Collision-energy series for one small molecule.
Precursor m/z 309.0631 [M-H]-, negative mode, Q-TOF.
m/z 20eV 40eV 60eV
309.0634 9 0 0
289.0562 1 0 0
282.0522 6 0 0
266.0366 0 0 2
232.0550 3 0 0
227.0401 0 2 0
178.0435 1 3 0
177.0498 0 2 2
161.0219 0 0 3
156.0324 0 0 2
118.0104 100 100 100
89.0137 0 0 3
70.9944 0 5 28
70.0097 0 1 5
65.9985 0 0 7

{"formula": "C13H12F2N4OS", "smiles": "CCc1nc(NCc2cc(C(F)F)on2)c2ccsc2n1"}
